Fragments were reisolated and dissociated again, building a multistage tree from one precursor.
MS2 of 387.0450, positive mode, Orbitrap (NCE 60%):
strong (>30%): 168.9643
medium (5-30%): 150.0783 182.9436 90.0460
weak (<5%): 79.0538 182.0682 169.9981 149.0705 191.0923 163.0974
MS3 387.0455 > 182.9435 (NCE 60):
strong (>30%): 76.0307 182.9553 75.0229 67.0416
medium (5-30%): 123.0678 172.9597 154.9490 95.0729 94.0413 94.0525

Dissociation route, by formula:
C17H16BrN4O2+ -(C10H12N4O)-> C7H4BrO+
1. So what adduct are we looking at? [M+H]+
2. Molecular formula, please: C17H15BrN4O2
3. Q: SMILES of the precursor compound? O=C(Cn1c2c(c(=O)n3ncnc13)CCCC2)c1ccc(Br)cc1
4. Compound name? 4-[2-(4-bromophenyl)-2-oxoethyl]-5,6,7,8-tetrahydro[1,2,4]triazolo[5,1-b]quinazolin-9(4H)-one
